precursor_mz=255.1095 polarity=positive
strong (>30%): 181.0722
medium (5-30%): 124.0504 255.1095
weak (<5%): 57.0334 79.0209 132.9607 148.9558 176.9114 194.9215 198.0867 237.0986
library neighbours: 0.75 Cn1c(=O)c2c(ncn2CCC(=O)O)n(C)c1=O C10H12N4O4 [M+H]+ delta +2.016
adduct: [M+H]+
formula: C10H14N4O4
fragments: 181.0722 C7H9N4O2+
class: Organoheterocyclic compounds > Imidazopyrimidines > Purines and purine derivatives
np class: Alkaloids / Pseudoalkaloids
name: dyphylline
smiles: n1cn(CC(O)CO)c2c(=O)n(C)c(=O)n(C)c12
instrument: Orbitrap ID-X
collision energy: NCE 30%
